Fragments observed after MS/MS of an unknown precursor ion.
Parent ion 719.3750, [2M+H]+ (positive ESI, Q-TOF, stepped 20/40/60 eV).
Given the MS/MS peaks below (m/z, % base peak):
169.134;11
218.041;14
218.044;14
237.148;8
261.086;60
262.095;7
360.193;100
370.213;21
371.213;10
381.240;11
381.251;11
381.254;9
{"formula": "C19H25N3O4", "smiles": "CN1CC(C(=O)Nc2ccc(C(=O)NC3CCCCC3)c(O)c2)CC1=O"}
